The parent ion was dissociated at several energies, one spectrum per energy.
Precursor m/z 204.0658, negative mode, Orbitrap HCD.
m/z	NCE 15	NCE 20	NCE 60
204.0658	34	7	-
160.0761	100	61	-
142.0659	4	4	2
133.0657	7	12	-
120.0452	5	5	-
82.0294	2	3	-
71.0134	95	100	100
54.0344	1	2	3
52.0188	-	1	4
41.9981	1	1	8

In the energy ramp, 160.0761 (C10H10NO-) starts as the base peak and 71.0134 (C3H3O2-) ends as it.
- Adduct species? [M-H]-
- Major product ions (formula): 160.0761 C10H10NO-; 133.0657 C9H9O-; 71.0134 C3H3O2-
- Molecular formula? C11H11NO3
- Annotation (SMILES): O=C(O)C1CCN1C(=O)c1ccccc1
